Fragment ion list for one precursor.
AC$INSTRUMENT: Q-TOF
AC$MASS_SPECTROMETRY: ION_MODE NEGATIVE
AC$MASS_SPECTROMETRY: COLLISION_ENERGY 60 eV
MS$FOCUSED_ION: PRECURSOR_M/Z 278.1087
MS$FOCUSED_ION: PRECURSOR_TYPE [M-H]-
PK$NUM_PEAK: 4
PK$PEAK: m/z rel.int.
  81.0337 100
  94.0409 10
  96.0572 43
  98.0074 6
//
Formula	C12H17N5OS
Smiles	s1cc(C)nc1C(CC)NC(=O)Nc1ccnn1C
